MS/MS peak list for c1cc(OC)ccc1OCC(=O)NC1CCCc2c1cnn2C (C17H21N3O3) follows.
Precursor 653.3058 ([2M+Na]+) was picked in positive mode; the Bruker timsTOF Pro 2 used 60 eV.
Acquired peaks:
dominant (> 30 %)	135.0922 [C8H11N2+],204.0632 [C9H11NNaO3+],338.1476 [C17H21N3NaO3+]
intermediate (5–30 %)	154.1244
minor (≤ 5 %)	91.0547 [C7H7+],94.0655 [C6H8N+],137.1077 [C8H13N2+],146.0321,156.0645,157.0750
Ion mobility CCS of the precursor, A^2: 259.2
